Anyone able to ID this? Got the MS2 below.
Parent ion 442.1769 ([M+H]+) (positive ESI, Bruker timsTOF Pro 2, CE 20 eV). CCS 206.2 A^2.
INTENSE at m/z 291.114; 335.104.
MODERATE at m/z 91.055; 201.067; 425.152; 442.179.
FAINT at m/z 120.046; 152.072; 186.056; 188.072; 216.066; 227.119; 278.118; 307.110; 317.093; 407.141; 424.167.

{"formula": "C26H23N3O4", "smiles": "COc1cccc(NC(=O)C23CCC(=O)N2c2ccccc2C(=O)N3Cc2ccccc2)c1"}
